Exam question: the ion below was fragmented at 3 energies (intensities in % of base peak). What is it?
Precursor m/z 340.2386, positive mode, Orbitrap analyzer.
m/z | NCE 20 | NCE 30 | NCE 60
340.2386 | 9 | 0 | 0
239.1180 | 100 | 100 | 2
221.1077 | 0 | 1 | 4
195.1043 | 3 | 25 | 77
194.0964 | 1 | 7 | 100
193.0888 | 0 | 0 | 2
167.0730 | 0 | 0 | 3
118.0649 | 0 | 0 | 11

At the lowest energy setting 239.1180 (C15H15N2O+) is the base peak; at the highest, 194.0964 (C14H12N+) is.
ADDUCT	[M+H]+
FRAGMENTS	239.1180 C15H15N2O+; 195.1043 C14H13N+; 194.0964 C14H12N+; 118.0649 C8H8N+
FORMULA	C21H29N3O
SMILES	CC(C)N(CCC(C(N)=O)(c1ccccc1)c1ccccn1)C(C)C
NAME	disopyramide
